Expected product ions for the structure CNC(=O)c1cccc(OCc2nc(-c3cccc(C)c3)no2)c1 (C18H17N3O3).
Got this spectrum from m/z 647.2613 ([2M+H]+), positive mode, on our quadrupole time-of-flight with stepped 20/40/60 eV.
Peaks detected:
Mass: 324.136, 293.093, 164.072, 267.114, 265.098, 136.077, 237.104, 209.108, 145.077, 146.061, 79.055
Intensity: 100, 42, 19, 14, 9, 5, 4, 4, 3, 2, 2
annotation: C18H18N3O3+, C17H13N2O3+, C9H10NO2+, C16H15N2O2+, C16H13N2O2+, C8H10NO+, C15H13N2O+, C14H13N2+, C9H9N2+, C9H8NO+, C6H7+
Ion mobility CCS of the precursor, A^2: 238.6
